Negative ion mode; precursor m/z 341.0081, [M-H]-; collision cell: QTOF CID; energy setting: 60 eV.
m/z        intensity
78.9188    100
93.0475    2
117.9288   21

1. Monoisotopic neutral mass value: 342.0150
2. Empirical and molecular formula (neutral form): C12H15BrN4OS
3. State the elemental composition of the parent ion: C12H14BrN4OS-
4. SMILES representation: CCc1n[nH]c(C(=O)NC(C)(C)c2nccs2)c1Br
